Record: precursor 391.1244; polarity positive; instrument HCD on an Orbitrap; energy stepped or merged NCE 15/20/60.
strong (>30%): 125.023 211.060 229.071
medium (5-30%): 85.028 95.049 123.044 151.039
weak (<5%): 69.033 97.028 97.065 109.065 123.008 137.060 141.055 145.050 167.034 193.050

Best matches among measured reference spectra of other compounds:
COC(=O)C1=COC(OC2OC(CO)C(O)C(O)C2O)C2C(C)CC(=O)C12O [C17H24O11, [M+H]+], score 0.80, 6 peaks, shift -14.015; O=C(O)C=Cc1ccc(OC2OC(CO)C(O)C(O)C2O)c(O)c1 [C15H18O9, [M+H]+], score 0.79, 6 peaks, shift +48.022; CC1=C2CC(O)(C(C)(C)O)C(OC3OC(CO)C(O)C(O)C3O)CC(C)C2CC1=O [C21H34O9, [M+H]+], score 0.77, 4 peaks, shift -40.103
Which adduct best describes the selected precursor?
[M+H]+
Monoisotopic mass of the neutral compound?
390.1162
Formula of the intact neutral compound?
C16H22O11
For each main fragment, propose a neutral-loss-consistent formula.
229.071 C10H13O6+; 211.060 C10H11O5+; 193.050 C10H9O4+; 151.039 C8H7O3+; 125.023 C6H5O3+; 123.044 C7H7O2+; 95.049 C6H7O+; 85.028 C4H5O2+
Which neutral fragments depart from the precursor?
C6H10O5 (an anhydrohexose) to 229.071; C6H12O6 (a hexose) to 211.060
What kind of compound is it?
Organooxygen compounds
Molecular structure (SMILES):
CC1OC(=O)CC2C(C(=O)O)=COC(OC3OC(CO)C(O)C(O)C3O)C12
Most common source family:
Oleaceae
